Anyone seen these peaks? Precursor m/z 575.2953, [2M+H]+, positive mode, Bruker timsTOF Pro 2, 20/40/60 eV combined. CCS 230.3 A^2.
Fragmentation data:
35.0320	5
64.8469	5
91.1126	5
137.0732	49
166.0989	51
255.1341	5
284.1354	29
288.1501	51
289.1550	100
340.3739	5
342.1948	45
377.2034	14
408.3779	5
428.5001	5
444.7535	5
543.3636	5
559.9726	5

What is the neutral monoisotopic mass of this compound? 287.1434
Q: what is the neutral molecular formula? C16H18FN3O
Assigned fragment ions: 288.1501 C16H19FN3O+
Putative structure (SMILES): Cc1n[nH]c(C)c1CC(=O)N1CCC1c1cccc(F)c1
